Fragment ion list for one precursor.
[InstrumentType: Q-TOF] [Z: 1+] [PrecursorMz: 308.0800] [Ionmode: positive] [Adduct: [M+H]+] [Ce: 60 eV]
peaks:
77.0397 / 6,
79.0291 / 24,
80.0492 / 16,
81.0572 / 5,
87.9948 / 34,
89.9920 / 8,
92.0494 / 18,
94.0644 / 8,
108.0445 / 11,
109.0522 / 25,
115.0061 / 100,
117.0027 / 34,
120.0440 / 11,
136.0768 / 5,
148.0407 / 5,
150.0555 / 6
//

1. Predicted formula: C14H14ClN3O3
2. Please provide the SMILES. C1COc2ccc(NC(=O)Cn3cc(Cl)cn3)cc2OC1
